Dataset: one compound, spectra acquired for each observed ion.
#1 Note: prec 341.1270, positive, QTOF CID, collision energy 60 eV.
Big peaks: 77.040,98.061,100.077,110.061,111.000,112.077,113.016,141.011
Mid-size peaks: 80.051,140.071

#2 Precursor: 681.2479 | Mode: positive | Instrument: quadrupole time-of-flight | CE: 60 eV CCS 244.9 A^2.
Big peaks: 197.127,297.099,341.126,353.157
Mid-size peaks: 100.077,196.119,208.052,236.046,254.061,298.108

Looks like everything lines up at 340.1197 from 341.1270 as [M+H]+, 340.1203 from 681.2479 as [2M+H]+ neutral.
formula	C16H21ClN2O4
fragments	from the [M+H]+ precursor, 113.016 C6H6Cl+; 112.077 C6H10NO+; 111.000 C6H4Cl+; 100.077 C5H10NO+; 98.061 C5H8NO+
smiles	O=C(COc1ccccc1Cl)N1CC(O)C(N2CCOCC2)C1
